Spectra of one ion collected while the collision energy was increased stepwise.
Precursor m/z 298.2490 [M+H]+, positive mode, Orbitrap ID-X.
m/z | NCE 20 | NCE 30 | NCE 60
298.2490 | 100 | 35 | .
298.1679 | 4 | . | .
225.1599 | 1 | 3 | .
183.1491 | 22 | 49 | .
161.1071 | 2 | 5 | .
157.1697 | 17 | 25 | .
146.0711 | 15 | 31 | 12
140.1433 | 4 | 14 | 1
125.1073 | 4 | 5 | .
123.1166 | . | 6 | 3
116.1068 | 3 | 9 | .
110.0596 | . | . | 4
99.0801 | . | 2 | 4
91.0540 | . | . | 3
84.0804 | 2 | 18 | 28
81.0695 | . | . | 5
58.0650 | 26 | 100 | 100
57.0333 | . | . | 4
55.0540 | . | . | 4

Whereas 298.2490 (C16H32N3O2+) is the most intense fragment under gentle conditions, 58.0650 (C3H8N+) prevails under harsh ones.
What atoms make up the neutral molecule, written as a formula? C16H31N3O2. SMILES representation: CC1(C)CC(NC(=O)NC2(C)CCCOC2)CC(C)(C)N1.
